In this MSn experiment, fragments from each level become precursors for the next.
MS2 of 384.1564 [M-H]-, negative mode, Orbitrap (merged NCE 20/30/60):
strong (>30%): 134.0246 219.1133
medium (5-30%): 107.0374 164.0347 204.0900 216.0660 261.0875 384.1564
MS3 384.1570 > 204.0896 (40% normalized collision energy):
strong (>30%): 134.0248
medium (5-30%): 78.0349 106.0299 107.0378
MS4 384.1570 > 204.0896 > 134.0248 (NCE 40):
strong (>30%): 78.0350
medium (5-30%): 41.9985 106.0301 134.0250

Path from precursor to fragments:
C20H22N3O5- -(C9H10NO3)-> C11H12N2O2- -(C4H8N)-> C7H4NO2-
1. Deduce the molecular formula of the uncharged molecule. C20H23N3O5
2. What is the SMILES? COc1ccc(NC(=O)C2CCCN2C(=O)C(C)NC(=O)c2ccco2)cc1
